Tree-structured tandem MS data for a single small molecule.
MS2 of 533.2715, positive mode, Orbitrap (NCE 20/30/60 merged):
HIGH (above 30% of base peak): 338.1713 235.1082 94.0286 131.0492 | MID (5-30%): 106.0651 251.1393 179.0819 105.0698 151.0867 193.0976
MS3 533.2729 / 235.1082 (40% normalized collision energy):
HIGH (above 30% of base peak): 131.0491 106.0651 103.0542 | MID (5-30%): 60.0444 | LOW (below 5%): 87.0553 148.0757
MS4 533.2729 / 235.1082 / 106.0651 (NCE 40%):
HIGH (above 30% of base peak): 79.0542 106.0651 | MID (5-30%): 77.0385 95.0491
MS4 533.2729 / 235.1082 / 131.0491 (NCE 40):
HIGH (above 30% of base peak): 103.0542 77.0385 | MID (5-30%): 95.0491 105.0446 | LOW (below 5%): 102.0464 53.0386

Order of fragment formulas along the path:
C25H37N6O7+, minus C13H22N4O4 gives C12H15N2O3+, minus C5H7NO3 gives C7H8N+
C25H37N6O7+, minus C13H22N4O4 gives C12H15N2O3+, minus C3H8N2O2 gives C9H7O+
adduct: [M+NH4]+
formula: C25H33N5O7
class: Organic acids and derivatives > Peptidomimetics > Hybrid peptides
name: Asterinin D
smiles: CCC(NC(=O)CC(NC(=O)C(CO)NC(=O)C(CC)NC(=O)c1ccc[nH]1)c1ccccc1)C(=O)O
